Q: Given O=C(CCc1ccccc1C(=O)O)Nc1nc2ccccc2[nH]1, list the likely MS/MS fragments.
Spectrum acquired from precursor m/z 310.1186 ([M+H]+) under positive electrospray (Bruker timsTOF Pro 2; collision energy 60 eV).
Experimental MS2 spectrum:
77.039 17
80.050 2
92.050 22
103.055 52
107.061 6
117.045 3
131.049 24
133.064 2
134.072 100
135.044 3
160.051 8
Ion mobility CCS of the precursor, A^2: 171.1
